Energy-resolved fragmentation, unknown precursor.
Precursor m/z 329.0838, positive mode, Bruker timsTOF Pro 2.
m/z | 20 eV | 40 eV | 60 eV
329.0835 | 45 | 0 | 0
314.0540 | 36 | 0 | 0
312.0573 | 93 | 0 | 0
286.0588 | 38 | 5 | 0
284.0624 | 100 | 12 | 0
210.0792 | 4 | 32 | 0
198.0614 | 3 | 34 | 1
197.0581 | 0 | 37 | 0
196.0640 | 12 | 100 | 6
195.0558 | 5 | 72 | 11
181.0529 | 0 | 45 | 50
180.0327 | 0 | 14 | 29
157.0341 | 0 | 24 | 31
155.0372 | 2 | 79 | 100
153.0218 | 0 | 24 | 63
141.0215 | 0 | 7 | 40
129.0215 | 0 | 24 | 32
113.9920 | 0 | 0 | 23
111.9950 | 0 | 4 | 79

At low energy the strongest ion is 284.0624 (C12H15ClN3OS+), but at high energy 155.0372 (C7H8ClN2+) outgrows it.
1. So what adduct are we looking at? [M+H]+
2. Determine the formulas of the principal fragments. 312.0573 C13H15ClN3O2S+, 284.0624 C12H15ClN3OS+, 210.0792 C10H13ClN3+, 196.0640 C9H11ClN3+, 181.0529 C9H10ClN2+, 180.0327 C8H7ClN3+, 155.0372 C7H8ClN2+, 153.0218 C7H6ClN2+
3. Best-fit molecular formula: C13H17ClN4O2S
4. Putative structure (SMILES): NC(=O)CSCC(=O)N1CCN(c2ccc(Cl)cn2)CC1
